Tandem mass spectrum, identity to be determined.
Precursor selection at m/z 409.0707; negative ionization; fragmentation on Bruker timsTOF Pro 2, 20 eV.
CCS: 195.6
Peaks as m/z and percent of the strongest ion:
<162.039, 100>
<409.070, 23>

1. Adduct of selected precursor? [M-H]-
2. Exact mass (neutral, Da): 410.0770
3. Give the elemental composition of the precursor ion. C18H18FN2O4S2-
4. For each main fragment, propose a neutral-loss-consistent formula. 162.039 C9H8NS-
5. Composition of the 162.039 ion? C9H8NS-
6. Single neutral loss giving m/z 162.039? C9H10FNO4S
7. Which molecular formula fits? C18H19FN2O4S2
8. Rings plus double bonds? 10
9. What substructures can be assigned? methoxy; sulfonamide; benzene ring; thiazole; aryl fluoride
10. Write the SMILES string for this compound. COc1cc(F)c(S(=O)(=O)NCC(C)c2nc3ccccc3s2)cc1OC
11. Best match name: N-[2-(1,3-benzothiazol-2-yl)propyl]-2-fluoro-4,5-dimethoxybenzene-1-sulfonamide
